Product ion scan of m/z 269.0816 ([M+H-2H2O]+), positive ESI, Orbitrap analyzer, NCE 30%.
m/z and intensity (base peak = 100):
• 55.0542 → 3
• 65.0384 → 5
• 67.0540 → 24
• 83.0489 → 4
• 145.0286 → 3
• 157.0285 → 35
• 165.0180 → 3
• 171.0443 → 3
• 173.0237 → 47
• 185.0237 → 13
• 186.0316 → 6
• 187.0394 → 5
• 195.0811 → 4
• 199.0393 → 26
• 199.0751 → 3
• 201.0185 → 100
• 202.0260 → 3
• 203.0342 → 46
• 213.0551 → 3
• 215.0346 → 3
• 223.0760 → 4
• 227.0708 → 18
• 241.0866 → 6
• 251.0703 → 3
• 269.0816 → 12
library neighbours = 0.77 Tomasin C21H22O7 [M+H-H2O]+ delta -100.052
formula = C16H16O6
np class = Shikimates and Phenylpropanoids > Coumarins
smiles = CC(C)(O)C(O)COc1c2occc2cc2ccc(=O)oc12
name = Heraclenol
reported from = Skimmia laureola, Rhadinothamnus rudis and others
